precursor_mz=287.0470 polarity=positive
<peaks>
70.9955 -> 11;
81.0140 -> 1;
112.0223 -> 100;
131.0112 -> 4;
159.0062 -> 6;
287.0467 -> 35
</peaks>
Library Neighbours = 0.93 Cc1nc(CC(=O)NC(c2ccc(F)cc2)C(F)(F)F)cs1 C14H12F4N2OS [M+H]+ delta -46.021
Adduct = [M+H]+
Formula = C12H9F3N2OS
Rdbe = 8
Smiles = N(Cc1csc(C)n1)C(=O)c1c(F)ccc(F)c1F
Instrument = Bruker timsTOF Pro 2
Collision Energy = 20/40/60 eV combined
